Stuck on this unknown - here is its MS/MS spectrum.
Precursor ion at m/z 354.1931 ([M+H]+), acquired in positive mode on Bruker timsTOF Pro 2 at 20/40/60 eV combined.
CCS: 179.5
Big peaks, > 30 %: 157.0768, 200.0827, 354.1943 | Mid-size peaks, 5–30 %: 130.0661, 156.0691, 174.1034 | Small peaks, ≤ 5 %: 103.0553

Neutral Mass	353.1852
Formula	C19H23N5O2
Groups	lactam, urea, benzene ring, imidazole
Smiles	O=C(NCc1ccccc1-n1ccnc1)NCC1CC(=O)N(C2CC2)C1
